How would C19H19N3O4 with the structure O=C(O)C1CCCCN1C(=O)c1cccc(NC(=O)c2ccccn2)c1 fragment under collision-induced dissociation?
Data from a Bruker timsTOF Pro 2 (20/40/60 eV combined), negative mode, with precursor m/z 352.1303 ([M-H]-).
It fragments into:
103.0300: 0.06;
159.0549: 0.07;
196.0645: 0.19;
199.0870: 0.04;
201.1034: 0.28;
280.1454: 0.11;
306.1228: 0.25;
308.1404: 0.49;
352.1287: 1.00
